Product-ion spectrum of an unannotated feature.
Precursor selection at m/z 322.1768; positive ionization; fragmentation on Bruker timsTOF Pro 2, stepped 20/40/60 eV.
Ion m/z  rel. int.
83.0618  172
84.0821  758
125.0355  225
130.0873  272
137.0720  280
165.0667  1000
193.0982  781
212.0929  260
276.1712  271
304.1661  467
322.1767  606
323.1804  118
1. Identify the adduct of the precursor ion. [M+H]+
2. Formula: C16H23N3O4
3. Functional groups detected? carboxylic acid; amide; piperidine
4. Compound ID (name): (2R)-1-[3-(3-cyclopentyl-1,2,4-oxadiazol-5-yl)propanoyl]piperidine-2-carboxylic acid
5. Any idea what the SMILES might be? O=C(O)C1CCCCN1C(=O)CCc1nc(C2CCCC2)no1
